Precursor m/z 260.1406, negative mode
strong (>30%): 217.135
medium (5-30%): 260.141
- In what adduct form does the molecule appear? [M-H]-
- Molecular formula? C14H19N3O2
- rdbe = 7
- In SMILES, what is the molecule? CC1CCCN(C(=O)c2cccc(NC(N)=O)c2)C1
- Which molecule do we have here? [3-(3-methylpiperidine-1-carbonyl)phenyl]urea
- MS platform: Bruker timsTOF Pro 2
- CE: 20 eV
- Collision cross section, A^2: 164.0
